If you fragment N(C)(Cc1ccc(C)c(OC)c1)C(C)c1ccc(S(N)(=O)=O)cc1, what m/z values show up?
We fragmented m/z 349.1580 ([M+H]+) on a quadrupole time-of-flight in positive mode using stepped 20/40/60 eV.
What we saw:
# s >30%
135.0811
# m 5-30%
105.0704,120.0574,103.0547,77.0391
# w <5%
91.0547,79.0548,184.0430,349.1585,92.0621
Collision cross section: 188.6
